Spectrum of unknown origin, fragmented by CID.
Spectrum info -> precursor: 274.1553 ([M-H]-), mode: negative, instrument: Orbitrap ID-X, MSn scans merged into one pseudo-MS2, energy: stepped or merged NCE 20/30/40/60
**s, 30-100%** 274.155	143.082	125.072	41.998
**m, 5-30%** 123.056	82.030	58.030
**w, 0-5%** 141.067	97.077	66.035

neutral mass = 275.1634
precursor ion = C15H20N3O2-
fragments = 143.082 C6H11N2O2-; 125.072 C6H9N2O-; 41.998 CNO-
diagnostic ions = 41.998 = cyanate
formula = C15H21N3O2
rdbe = 7
groups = amide; alcohol; secondary amine; pyridine; pyrrolidine
smiles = O=C(CC1CNCC1O)NCc1cncc2c1CCC2
